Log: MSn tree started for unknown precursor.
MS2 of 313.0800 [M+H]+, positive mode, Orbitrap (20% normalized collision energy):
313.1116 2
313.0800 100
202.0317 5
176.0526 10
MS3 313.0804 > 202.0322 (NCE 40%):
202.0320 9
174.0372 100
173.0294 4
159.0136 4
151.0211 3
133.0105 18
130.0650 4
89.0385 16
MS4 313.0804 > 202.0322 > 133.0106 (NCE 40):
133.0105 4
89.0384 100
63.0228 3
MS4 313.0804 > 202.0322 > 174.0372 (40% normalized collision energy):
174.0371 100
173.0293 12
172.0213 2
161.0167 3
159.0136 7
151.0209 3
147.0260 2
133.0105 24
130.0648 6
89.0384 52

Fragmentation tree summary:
C17H14FN2OS+ -(C6H6FN)-> C11H8NOS+ -(CO)-> C10H8NS+
Formula: C17H13FN2OS
Name: N-(2-fluorophenyl)-4-(2-methyl-1,3-thiazol-4-yl)benzamide
Smiles: Cc1nc(-c2ccc(C(=O)Nc3ccccc3F)cc2)cs1
